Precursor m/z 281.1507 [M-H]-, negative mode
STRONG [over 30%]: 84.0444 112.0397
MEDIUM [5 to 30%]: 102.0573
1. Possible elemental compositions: C14H22N2O4 (+0.1 ppm), C8H23N6O3P (+3.7 ppm), C17H21F3 (-5.5 ppm), C12H27O5P (-5.8 ppm); 18 CHNOPSFCl formulas within 10 ppm
2. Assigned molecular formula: C14H22N2O4
3. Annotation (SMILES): CN(CCC(=O)O)C(=O)C1CC(=O)N(C2CCCC2)C1
4. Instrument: Bruker timsTOF Pro 2
5. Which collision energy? 60 eV
6. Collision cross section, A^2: 179.1
